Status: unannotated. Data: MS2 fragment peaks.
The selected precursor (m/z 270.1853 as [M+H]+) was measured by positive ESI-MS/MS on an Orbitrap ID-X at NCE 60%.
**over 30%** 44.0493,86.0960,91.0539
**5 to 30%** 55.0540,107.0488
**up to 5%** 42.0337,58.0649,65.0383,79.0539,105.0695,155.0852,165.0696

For [M+H]+ the neutral molecule weighs 270.1853 - 1.0073 = 269.1780.
Even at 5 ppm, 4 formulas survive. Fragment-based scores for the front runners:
C18H23NO +0.2 ppm, 98%
C8H21F2N7O +1.7 ppm, 65%
C15H24FNO2 -4.0 ppm, 98%
Fragment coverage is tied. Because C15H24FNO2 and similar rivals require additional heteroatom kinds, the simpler C18H23NO is chosen (+0.2 ppm; RDBE 8).
Here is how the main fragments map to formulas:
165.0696 C13H9+, loss of C5H15NO
107.0488 C7H7O+, loss of C11H17N
91.0539 C7H7+, loss of C11H17NO; benzyl/tropylium
86.0960 C5H12N+, loss of C13H12O
55.0540 C4H7+, loss of C14H17NO
44.0493 C2H6N+, loss of C16H18O
For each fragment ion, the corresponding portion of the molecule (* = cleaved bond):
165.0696 *c1ccccc1Cc1ccccc1
91.0539 *Cc1ccccc1
86.0960 *CCCCNC
55.0540 *CCCC*
The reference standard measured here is Bifemelane, C18H23NO, CNCCCCOc1ccccc1Cc1ccccc1.
What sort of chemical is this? Diphenylmethanes
